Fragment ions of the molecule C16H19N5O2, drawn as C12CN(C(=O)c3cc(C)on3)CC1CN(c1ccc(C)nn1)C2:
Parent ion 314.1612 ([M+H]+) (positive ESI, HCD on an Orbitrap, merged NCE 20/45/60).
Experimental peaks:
|mz|Height|Ion|
|-----|-----|-----|
|314.1609|100|C16H20N5O2+|
|205.1448|20|C11H17N4+|
|122.0711|14|C6H8N3+|
|160.0869|12|C9H10N3+|
|95.0602|10|C5H7N2+|
|162.1025|7|C9H12N3+|
